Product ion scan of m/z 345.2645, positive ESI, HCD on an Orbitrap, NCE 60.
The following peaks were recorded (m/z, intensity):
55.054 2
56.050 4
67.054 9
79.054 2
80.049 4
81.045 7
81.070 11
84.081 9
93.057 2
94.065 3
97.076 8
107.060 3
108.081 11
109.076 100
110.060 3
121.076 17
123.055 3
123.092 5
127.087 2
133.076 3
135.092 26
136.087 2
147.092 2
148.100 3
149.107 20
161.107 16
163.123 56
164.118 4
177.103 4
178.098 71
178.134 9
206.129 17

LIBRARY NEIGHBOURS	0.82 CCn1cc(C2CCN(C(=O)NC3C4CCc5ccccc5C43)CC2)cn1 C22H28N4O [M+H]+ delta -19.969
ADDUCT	[M+H]+
NEUTRAL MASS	344.2576
FORMULA	C20H32N4O
FRAGMENTS	178.098 C9H12N3O+, 163.123 C10H15N2+, 109.076 C6H9N2+
DIAGNOSTIC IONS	84.081 = tetrahydropyridinium (piperidine type)
SMILES	CCn1cc(C2CCN(C(=O)NCCC3=CCCCCC3)CC2)cn1
